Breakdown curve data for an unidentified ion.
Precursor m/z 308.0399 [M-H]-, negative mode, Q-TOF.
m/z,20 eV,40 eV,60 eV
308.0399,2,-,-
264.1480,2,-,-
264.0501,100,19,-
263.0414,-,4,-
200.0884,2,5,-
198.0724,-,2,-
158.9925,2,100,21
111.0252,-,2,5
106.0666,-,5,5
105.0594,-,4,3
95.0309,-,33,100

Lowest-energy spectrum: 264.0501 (C13H11FNO2S-) on top. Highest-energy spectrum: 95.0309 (C6H4F-) on top.
Q: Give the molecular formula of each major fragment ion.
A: 264.0501 C13H11FNO2S-, 158.9925 C6H4FO2S-, 95.0309 C6H4F-
Q: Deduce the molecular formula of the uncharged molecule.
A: C14H12FNO4S
Q: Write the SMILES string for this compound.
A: O=C(O)Cc1cccc(NS(=O)(=O)c2ccc(F)cc2)c1
